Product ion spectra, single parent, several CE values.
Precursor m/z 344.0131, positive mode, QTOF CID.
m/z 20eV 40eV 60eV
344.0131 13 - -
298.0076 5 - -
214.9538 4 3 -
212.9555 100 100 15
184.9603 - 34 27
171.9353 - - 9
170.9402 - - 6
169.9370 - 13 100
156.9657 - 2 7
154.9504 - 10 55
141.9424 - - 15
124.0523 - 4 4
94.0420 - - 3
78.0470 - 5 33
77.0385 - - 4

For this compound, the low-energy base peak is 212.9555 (C8H6BrO2+) and the high-energy base peak is 169.9370 (C6H3BrO+).
Adduct: [M+H]+
Fragments: 212.9555 C8H6BrO2+, 184.9603 C7H6BrO+, 169.9370 C6H3BrO+, 154.9504 C6H4Br+, 141.9424 C5H3Br+, 78.0470 C6H6+
Formula: C13H14BrNO5
Smiles: COc1ccc(Br)c(C(=O)N2CCOC(C(=O)O)C2)c1
